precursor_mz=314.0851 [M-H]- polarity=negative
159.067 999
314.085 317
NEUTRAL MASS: 315.0932
FORMULA: C15H11F2N5O
RDBE: 12
SMILES: O=C(Nc1ccc(F)c(F)c1)c1ccc2nnc(C3CC3)n2n1
INSTRUMENT: Orbitrap ID-X
COLLISION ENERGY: 20% (normalized)
